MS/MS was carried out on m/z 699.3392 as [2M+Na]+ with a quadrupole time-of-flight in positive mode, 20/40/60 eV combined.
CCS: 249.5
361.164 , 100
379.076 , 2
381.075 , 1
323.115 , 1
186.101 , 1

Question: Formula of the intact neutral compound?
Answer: C19H22N4O2
Question: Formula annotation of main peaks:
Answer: 361.164 C19H22N4NaO2+
Question: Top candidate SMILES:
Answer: CC(Oc1cccc(C#N)c1)C(=O)N1CCCCC1Cn1cccn1
